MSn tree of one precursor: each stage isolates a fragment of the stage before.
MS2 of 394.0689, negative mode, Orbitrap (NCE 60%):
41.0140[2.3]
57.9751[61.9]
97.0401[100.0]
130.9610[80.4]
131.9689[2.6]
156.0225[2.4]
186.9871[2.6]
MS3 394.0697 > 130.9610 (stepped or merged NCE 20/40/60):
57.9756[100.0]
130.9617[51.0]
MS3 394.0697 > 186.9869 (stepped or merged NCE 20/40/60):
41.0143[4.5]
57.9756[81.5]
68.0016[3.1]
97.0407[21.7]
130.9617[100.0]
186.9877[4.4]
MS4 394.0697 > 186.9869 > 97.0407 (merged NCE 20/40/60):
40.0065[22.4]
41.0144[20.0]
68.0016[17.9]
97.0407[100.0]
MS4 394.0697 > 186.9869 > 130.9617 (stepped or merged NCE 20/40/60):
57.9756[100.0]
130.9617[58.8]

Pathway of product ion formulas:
C20H16N3O2S2- -(C18H15O2)-> C2HN3S2-
{"adduct": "[M-H]-", "formula": "C20H17N3O2S2", "smiles": "CCC(=O)Nc1nnc(SCC(=O)c2ccc3c(c2)Cc2ccccc2-3)s1"}
